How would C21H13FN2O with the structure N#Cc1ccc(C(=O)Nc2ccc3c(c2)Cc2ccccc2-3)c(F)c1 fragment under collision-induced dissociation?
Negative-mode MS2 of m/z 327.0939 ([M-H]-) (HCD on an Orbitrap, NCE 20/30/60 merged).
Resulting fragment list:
	100.019(73)
	120.025(100)
	155.016(22)
	164.015(3)
	206.061(54)
	327.093(36)
